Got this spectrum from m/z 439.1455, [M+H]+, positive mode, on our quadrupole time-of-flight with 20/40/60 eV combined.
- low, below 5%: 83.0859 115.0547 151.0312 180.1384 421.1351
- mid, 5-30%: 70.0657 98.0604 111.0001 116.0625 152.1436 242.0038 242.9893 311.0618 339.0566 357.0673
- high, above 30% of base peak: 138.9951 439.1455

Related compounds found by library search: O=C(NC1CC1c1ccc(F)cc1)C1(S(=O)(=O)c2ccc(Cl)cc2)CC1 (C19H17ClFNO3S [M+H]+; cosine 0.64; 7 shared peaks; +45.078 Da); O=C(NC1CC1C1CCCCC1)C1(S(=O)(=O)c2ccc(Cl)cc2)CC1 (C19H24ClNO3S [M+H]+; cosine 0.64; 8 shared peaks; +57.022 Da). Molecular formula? C21H27ClN2O4S. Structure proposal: O=C1C(NC(=O)C2(S(=O)(=O)c3ccc(Cl)cc3)CC2)CCCN1C1CCCCC1. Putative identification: 1-(4-chlorobenzenesulfonyl)-N-(1-cyclohexyl-2-oxopiperidin-3-yl)cyclopropane-1-carboxamide.
